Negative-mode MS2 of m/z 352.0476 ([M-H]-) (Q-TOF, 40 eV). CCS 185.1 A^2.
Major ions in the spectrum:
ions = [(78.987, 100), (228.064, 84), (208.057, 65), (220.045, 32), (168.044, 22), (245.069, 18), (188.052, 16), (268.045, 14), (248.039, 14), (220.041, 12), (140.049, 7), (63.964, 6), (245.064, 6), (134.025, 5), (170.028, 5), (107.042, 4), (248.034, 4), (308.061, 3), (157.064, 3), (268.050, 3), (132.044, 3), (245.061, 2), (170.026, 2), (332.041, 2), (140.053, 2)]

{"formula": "C13H14F3NO5S", "groups": "carboxylic acid; amide; benzene ring; trifluoromethyl", "smiles": "CC(CC(=O)Nc1cc(C(=O)O)cc(S(C)(=O)=O)c1)C(F)(F)F"}
